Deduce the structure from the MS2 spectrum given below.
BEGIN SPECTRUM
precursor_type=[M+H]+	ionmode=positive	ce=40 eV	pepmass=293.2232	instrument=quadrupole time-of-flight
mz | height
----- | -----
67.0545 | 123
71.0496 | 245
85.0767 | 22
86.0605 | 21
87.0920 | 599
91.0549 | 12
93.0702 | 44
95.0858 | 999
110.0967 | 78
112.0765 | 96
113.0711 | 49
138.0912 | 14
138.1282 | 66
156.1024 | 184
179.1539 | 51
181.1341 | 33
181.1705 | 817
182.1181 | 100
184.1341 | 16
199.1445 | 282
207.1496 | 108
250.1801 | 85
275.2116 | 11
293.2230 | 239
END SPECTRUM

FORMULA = C17H28N2O2
GROUPS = amide; tertiary amine; piperazine
SMILES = O=C(CC1CCCO1)N1CCN(C2CC3CCC2C3)CC1
